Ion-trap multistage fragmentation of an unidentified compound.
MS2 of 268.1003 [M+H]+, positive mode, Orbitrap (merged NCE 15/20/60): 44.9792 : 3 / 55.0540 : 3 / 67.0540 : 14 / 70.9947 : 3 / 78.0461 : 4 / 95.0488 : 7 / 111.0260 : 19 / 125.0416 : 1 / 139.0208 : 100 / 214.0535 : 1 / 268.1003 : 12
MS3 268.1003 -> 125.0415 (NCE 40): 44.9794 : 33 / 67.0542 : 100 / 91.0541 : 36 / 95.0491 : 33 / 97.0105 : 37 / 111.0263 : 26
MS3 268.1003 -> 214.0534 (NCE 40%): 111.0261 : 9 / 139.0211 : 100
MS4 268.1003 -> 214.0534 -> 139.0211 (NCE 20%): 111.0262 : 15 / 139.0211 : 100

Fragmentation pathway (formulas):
C13H18NO3S+ -(C4H6)-> C9H12NO3S+ -(C2H5NO2)-> C7H7OS+
- Assigned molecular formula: C13H17NO3S
- Give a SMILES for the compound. Cc1cc(C(=O)N(CC(=O)O)CC2CC2)c(C)s1
